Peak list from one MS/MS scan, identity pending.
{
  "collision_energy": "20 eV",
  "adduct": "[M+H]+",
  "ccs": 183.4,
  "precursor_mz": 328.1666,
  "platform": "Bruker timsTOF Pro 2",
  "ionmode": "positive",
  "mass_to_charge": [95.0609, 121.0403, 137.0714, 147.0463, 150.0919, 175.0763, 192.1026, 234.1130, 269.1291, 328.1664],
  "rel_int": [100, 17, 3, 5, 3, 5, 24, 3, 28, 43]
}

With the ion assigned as [M+H]+, the free molecule has mass 328.1666 - 1.0073 = 327.1593.
35 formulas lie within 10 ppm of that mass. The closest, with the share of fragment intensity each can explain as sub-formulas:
C18H21N3O3 +3.2 ppm, 97%
C13H22ClN7O +5.8 ppm, 97%
C12H22N7O2P +6.3 ppm, 97%
Fragment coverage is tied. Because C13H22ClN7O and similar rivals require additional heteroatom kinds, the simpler C18H21N3O3 is chosen (+3.2 ppm; RDBE 10).
Breaking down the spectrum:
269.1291 C16H17N2O2+, loss of C2H5NO
192.1026 C11H14NO2+, loss of C7H8N2O
147.0463 C9H7O2+, loss of C9H15N3O
121.0403 C6H5N2O+, loss of C12H17NO2
95.0609 C5H7N2+, loss of C13H15NO3
Putative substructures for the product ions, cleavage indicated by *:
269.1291 *C(CC(=O)Nc1ccncc1)c1ccccc1OCC
192.1026 *C(NC(C)=O)c1ccccc1OCC
121.0403 *C(=O)Nc1ccncc1
95.0609 *Nc1ccncc1
The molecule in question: 3-acetamido-3-(2-ethoxyphenyl)-N-(pyridin-4-yl)propanamide (C18H21N3O3), SMILES C(CC(=O)Nc1ccncc1)(NC(C)=O)c1ccccc1OCC.
